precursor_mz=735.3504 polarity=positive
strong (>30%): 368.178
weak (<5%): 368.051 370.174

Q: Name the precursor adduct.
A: [2M+H]+
Q: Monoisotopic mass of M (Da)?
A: 367.1718
Q: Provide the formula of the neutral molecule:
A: C21H25N3OS
Q: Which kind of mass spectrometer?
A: Bruker timsTOF Pro 2
Q: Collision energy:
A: 20 eV
Q: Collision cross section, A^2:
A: 282.3
